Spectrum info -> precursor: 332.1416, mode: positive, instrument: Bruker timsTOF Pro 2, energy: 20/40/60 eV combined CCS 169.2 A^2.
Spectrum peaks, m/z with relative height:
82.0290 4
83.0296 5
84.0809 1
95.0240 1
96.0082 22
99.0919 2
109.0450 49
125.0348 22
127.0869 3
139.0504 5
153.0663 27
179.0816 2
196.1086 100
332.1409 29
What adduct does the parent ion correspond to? [M+H]+. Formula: C17H18FN3O3. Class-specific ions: 109.0450 = fluorobenzyl. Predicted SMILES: O=C(Cc1cccc(F)c1)N1CCCN(C(=O)c2ccon2)CC1.
